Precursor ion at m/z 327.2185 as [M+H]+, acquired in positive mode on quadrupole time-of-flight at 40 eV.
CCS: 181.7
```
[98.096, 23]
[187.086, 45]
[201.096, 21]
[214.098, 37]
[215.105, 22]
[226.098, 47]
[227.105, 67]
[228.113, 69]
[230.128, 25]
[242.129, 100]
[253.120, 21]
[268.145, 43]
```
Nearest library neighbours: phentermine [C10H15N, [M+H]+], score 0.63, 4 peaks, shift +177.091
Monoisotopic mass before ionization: 326.2107
Formula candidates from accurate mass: C19H26N4O (+1.7 ppm), C16H27FN4O2 (-1.8 ppm), C9H27FN10S (-3.9 ppm), C13H31ClN4O3 (+8.4 ppm); 21 CHNOPSFCl formulas within 10 ppm
Give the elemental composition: C19H26N4O
Inferred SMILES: C(C)(C)N1CCCN(c2ccc(-c3ccccc3OC)nn2)CC1
